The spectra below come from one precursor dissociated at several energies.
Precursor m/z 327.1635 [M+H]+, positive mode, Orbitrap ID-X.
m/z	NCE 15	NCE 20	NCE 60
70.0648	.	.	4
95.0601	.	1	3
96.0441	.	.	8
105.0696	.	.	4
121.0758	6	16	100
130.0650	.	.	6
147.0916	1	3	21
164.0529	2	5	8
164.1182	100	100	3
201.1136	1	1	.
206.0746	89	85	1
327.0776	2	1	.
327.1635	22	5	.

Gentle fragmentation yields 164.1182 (C9H14N3+) as the main ion, while stronger fragmentation makes 121.0758 (C7H9N2+) the main ion.
fragments: 206.0746 C10H12N3S+; 164.1182 C9H14N3+; 147.0916 C9H11N2+; 121.0758 C7H9N2+
formula: C18H22N4S
smiles: c1(N2CCN(C(=S)Nc3ccc(C)cc3C)CC2)ccccn1
